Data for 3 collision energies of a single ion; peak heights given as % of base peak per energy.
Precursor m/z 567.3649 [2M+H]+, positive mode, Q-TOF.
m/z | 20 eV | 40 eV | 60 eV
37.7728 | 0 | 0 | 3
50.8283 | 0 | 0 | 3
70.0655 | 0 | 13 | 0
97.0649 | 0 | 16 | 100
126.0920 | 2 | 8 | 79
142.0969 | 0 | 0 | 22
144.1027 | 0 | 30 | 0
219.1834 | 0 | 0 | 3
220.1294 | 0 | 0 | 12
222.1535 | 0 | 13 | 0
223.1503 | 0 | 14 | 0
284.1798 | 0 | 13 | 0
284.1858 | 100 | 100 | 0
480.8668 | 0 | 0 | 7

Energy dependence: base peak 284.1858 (C15H26NO4+) at low CE -> 97.0649 (C6H9O+) at high CE.
Label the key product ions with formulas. 284.1858 C15H26NO4+; 144.1027 C7H14NO2+; 126.0920 C7H12NO+; 97.0649 C6H9O+; 70.0655 C4H8N+. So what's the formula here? C15H25NO4. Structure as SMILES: CC1OC(C)C(C)C1C(=O)N(CC(C)C(=O)O)C1CC1.
